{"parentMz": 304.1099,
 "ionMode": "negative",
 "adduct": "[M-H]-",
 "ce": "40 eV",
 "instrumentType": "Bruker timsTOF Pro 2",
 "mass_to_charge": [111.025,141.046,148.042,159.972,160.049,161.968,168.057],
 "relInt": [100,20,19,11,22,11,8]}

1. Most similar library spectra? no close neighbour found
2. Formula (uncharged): C15H16FN3O3
3. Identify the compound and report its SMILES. O=C(COc1ccccc1F)NC1CCOC1c1ccn[nH]1
